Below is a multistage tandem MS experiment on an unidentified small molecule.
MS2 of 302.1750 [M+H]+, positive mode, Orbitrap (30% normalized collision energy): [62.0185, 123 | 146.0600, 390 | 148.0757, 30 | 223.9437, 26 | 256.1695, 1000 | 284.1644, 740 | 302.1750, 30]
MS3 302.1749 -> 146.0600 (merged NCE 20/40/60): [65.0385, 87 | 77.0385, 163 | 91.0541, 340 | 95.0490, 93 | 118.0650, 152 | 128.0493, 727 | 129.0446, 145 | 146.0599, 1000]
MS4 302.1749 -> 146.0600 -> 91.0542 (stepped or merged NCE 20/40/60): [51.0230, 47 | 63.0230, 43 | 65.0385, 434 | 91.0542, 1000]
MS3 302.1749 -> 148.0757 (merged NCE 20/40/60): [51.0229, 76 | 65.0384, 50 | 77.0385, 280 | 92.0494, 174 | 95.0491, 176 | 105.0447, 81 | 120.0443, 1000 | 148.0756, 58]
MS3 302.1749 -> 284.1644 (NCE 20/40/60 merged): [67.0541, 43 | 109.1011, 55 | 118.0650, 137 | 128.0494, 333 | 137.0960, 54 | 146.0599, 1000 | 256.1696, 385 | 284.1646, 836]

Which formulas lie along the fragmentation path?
C18H24NO3+ -(C9H16O2)-> C9H8NO+ -(C2HNO)-> C7H7+
C18H24NO3+ -(C9H14O2)-> C9H10NO+
C18H24NO3+ -(H2O)-> C18H22NO2+
formula	C18H23NO3
class	Indoles and derivatives
smiles	CC1(C(=O)O)CCC(C(=O)N2CCc3ccccc32)C1(C)C
